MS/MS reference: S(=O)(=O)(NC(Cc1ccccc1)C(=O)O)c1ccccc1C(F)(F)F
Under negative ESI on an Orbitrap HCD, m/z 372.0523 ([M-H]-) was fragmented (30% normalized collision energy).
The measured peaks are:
strong (>30%): 145.0263 [C7H4F3-] 208.9882
medium (5-30%): 189.0160 223.9993
weak (<5%): 63.9618 [O2S-] 161.0215
